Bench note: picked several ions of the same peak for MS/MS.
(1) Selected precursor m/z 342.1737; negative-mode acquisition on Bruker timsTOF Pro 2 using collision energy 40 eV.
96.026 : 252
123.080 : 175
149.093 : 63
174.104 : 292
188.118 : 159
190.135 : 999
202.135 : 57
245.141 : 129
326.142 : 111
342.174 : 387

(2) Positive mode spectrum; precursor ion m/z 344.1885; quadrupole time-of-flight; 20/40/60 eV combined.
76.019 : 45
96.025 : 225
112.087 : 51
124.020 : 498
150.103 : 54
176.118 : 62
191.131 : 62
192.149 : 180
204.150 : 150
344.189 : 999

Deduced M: 343.1810 from 342.1737 as [M-H]-, 343.1812 from 344.1885 as [M+H]+.
{"formula": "C18H22FN5O", "fragments": "from the [M-H]- precursor, 190.135 C11H16N3-, 188.118 C11H14N3-, 174.104 C10H12N3-, 123.080 C8H11O-, 96.026 C5H3FN-", "smiles": "c1cc(C(=O)N2CC(c3nc(C(C)C)n[nH]3)C(C3CC3)C2)c(F)cn1"}
